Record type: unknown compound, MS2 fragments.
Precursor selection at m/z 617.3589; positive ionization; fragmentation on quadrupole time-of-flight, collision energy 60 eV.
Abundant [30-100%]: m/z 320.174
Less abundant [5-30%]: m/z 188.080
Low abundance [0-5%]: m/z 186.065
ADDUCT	[2M+Na]+
PRECURSOR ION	C36H46N6NaO2+
FORMULA	C18H23N3O
RDBE	9
GROUPS	amide; benzene ring; pyrazole
SMILES	Cc1ccc(C(C)N(C)C(=O)c2cc3n(n2)CCC3)c(C)c1
